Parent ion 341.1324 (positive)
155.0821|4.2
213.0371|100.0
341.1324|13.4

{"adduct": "[M+H]+", "formula": "C19H20N2O2S", "fragments": "213.0371 C13H9OS+, 155.0821 C7H11N2O2+", "groups": "amide, benzene ring, thiophene", "smiles": "CCNC(=O)C1CN(C(=O)c2cc3c(s2)-c2ccccc2CC3)C1", "instrument": "Bruker timsTOF Pro 2", "collision_energy": "20 eV", "ccs": "186.1"}
